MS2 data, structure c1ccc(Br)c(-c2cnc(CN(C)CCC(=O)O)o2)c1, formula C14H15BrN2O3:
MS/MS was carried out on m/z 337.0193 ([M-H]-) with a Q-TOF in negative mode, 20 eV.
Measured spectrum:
BEGIN PEAKS
[337.020 100] C14H14BrN2O3-
[264.997 13] C11H10BrN2O-
[221.955 83] C9H5BrNO-
[78.919 35] Br-
END PEAKS
CCS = 171.1
